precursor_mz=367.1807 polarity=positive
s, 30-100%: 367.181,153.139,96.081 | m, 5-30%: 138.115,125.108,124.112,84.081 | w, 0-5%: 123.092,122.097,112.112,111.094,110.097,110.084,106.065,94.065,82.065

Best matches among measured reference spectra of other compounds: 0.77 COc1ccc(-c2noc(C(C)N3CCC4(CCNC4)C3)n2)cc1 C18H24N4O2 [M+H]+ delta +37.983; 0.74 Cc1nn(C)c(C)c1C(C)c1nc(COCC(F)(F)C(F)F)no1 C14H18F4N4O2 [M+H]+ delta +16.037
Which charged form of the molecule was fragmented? [M+H]+
Possible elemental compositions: C17H26N4O3S (+2.4 ppm), C16H25F3N2O4 (-8.8 ppm), C17H31FO3S2 (+9.7 ppm); 61 CHNOPSFCl formulas within 10 ppm
Give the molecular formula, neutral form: C17H26N4O3S
Which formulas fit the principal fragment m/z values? 153.139 C9H17N2+, 124.112 C8H14N+, 96.081 C6H10N+
Determine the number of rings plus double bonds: 7
Functional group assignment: amide, tertiary amine, sulfonamide, benzene ring, piperazine, pyrrolidine
Write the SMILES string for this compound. c1cc(S(N)(=O)=O)ccc1CNC(=O)CN1CC2CCCN2CC1C
Known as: 2-{3-methyl-octahydropyrrolo[1,2-a]pyrazin-2-yl}-N-[(4-sulfamoylphenyl)methyl]acetamide
MS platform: Bruker timsTOF Pro 2
Collision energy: 20/40/60 eV combined
Collision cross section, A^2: 176.7
